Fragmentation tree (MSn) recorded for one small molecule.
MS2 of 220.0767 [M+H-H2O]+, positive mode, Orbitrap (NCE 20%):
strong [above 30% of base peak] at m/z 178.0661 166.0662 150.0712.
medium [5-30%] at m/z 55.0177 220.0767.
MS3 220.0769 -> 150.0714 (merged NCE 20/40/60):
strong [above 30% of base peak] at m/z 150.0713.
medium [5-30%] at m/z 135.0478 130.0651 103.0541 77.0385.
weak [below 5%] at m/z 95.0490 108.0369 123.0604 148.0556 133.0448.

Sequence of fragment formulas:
C12H11FNO2+ -(C3H2O2)-> C9H9FN+
{"formula": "C12H12FNO3", "smiles": "O=C(O)CCN1C(=O)CCc2cc(F)ccc21"}
